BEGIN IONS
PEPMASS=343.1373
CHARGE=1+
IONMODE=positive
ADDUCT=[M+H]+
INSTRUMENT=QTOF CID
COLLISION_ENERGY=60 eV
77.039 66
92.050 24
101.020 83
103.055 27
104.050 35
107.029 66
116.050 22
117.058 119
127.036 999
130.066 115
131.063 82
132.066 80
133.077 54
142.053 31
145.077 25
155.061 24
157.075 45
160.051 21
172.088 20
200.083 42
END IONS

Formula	C18H16F2N4O
Smiles	Cc1cc(NC(=O)NCc2ccc(F)cc2F)nn1-c1ccccc1
